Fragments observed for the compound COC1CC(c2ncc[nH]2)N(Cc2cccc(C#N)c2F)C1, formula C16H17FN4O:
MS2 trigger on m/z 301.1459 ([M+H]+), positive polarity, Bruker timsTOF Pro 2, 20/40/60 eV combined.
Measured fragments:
107.030; 143 C7H4F+
134.041; 999 C8H5FN+
201.083; 433 C12H10FN2+
233.110; 998 C13H14FN2O+
301.147; 49 C16H18FN4O+
CCS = 169.3
